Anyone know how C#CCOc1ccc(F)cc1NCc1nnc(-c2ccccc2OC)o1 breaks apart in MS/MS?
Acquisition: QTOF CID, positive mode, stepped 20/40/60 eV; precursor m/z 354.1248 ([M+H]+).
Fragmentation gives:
Tall (>30%): 135.045,138.036 [C7H5FNO+],139.043 [C7H6FNO+],149.041 [C9H6FO+],177.067,315.102 [C16H14FN3O3+],354.126 [C19H17FN3O3+]
Medium (5-30%): 77.039 [C6H5+],101.039 [C8H5+],105.034 [C7H5O+],121.045 [C8H6F+],134.042 [C8H5FN+],137.028 [C7H4FNO+],165.047,190.074 [C10H10N2O2+]
Short (<5%): 150.072 [C9H9FN+]
Ion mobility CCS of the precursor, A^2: 181.9
